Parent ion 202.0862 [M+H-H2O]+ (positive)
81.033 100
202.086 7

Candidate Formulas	C12H13NO3 (-0.3 ppm), C10H15F2NS (+0.7 ppm), C7H14ClN5O (+3.7 ppm), C6H14N5O2P (+4.5 ppm)
Formula	C12H13NO3
Fragments	81.033 C5H5O+
Groups	carboxylic acid, furan
Smiles	Cc1cc(C(=O)O)c(C)n1Cc1ccco1
Instrument	Orbitrap ID-X
Collision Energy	20% (normalized)
